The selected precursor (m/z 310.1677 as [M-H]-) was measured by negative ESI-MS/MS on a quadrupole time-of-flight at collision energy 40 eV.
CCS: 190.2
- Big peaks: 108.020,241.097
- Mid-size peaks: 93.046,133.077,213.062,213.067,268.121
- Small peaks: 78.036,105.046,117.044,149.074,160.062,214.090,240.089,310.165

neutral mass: 311.1746
precursor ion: C17H20N5O-
fragments: 268.121 C14H14N5O-; 241.097 C12H11N5O-; 240.089 C12H10N5O-; 133.077 C8H9N2-; 108.020 C4H2N3O-; 93.046 C5H5N2-
formula: C17H21N5O
rdbe: 10
groups: amide; aniline nitrogen; pyridine; pyrazole
smiles: CC(C1CC1)n1cc(NC(=O)c2ccc(NC3CC3)nc2)cn1
